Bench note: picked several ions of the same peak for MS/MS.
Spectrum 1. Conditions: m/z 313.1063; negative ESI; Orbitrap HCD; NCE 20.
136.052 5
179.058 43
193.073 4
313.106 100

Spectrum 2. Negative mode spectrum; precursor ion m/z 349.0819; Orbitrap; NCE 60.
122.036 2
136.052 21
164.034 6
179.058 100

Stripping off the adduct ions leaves 314.1136 from 313.1063 as [M-H]-; 314.1125 from 349.0819 as [M+Cl]-.
FORMULA	C14H14N6O3
FRAGMENTS	from the [M-H]- precursor, 193.073 C8H9N4O2-, 179.058 C7H7N4O2-
NAME	2-(1,3-dimethyl-2,6-dioxo-1,2,3,6-tetrahydro-7H-purin-7-yl)-N-(4-pyridinyl)acetamide
SMILES	N(C(=O)Cn1cnc2c1c(=O)n(C)c(=O)n2C)c1ccncc1
